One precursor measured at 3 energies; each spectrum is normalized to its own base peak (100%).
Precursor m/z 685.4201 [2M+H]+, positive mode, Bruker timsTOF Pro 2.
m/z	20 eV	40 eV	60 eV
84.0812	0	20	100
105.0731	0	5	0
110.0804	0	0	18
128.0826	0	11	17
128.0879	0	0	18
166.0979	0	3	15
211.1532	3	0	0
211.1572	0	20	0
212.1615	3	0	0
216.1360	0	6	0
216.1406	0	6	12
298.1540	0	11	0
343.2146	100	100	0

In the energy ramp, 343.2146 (C19H27N4O2+) starts as the base peak and 84.0812 (C5H10N+) ends as it.
Peak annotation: 343.2146 C19H27N4O2+, 298.1540 C17H20N3O2+, 211.1572 C10H19N4O+, 166.0979 C8H12N3O+, 128.0826 C5H10N3O+, 84.0812 C5H10N+
Molecular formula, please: C19H26N4O2
Structure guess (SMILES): c1(C2CCCCN2C(=O)Cc2ccccc2C)nnc(CN(C)C)o1
